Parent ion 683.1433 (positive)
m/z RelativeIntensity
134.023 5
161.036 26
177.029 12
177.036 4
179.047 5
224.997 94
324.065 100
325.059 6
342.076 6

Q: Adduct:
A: [2M+H]+
Q: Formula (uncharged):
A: C13H15N3O6S
Q: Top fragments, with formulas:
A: 324.065 C13H14N3O5S+; 161.036 C8H5N2O2+
Q: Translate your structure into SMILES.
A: CC(CNS(=O)(=O)c1ccc2[nH]c(=O)[nH]c(=O)c2c1)CC(=O)O
Q: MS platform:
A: Bruker timsTOF Pro 2
Q: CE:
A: 20/40/60 eV combined
Q: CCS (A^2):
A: 236.6
